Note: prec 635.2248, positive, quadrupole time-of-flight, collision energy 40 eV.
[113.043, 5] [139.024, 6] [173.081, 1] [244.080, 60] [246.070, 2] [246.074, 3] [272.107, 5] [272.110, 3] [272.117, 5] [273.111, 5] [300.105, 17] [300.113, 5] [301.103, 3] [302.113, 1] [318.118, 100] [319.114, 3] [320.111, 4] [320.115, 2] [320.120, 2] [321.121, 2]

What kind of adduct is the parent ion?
[2M+H]+
What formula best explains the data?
C17H19NO3S
Which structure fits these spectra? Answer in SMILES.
Cc1scc(C(=O)Nc2ccc(CC(C)C(=O)O)cc2)c1C
Q: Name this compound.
3-[4-(4,5-dimethylthiophene-3-amido)phenyl]-2-methylpropanoic acid
